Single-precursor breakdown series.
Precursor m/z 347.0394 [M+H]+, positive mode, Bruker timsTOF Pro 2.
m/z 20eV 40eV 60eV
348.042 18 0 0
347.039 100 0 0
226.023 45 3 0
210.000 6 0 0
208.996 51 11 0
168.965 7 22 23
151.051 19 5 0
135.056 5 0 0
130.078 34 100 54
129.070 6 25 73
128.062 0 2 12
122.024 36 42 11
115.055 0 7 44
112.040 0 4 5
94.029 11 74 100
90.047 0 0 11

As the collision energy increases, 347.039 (C16H16BrN2O2+) gives way to 94.029 (C5H4NO+) as the dominant ion.
- For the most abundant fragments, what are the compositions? 226.023 C10H13BrN+; 208.996 C10H10Br+; 168.965 C7H6Br+; 151.051 C7H7N2O2+; 130.078 C10H10+; 129.070 C10H9+; 128.062 C10H8+; 122.024 C6H4NO2+
- State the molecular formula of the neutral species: C16H15BrN2O2
- Assigned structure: O=C(c1ncccc1O)N1CC(Cc2ccc(Br)cc2)C1
- Compound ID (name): 2-{3-[(4-bromophenyl)methyl]azetidine-1-carbonyl}pyridin-3-ol
